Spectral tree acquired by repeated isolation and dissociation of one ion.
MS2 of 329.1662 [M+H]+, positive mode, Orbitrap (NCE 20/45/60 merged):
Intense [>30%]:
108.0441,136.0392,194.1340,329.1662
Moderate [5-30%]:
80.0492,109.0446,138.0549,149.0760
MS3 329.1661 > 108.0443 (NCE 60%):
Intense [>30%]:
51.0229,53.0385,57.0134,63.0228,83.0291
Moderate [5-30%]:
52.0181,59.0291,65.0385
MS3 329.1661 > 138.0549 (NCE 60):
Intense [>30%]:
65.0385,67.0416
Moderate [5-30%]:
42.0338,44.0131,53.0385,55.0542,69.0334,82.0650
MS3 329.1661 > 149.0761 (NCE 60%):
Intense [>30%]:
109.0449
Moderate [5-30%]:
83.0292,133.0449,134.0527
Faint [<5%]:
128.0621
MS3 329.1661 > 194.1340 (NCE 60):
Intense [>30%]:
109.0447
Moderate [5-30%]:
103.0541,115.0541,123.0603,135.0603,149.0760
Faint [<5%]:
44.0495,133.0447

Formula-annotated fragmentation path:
C19H22FN2O2+ -(C13H16FNO)-> C6H6NO+
C19H22FN2O2+ -(C12H14FN)-> C7H8NO2+
C19H22FN2O2+ -(C9H12N2O2)-> C10H10F+
C19H22FN2O2+ -(C7H5NO2)-> C12H17FN+
FORMULA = C19H21FN2O2
SMILES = Cc1cc(=O)[nH]cc1C(=O)N1CCCC(c2ccc(F)cc2)CC1
